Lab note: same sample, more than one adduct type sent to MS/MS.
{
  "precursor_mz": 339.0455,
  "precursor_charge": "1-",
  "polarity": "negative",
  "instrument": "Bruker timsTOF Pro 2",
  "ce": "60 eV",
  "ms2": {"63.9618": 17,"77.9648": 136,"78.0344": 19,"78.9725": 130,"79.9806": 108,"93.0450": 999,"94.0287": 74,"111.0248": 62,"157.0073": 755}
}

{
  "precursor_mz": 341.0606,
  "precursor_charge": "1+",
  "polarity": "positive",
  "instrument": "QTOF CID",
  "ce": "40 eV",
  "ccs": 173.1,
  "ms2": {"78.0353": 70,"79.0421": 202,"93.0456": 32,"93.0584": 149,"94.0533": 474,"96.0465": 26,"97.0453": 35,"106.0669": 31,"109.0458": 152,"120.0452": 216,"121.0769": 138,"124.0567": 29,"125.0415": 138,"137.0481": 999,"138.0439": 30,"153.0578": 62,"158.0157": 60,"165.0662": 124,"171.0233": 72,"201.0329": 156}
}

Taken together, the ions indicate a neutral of 340.0528 from 339.0455 as [M-H]-, 340.0533 from 341.0606 as [M+H]+.
- Empirical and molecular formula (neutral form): C14H13FN2O5S
- Key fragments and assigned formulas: from the [M+H]+ precursor, 201.0329 C7H9N2O3S+, 109.0458 C7H6F+, 97.0453 C6H6F+, 79.0421 C5H5N+
- SMILES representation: O=C(O)C(CNS(=O)(=O)c1cccnc1)Oc1ccc(F)cc1
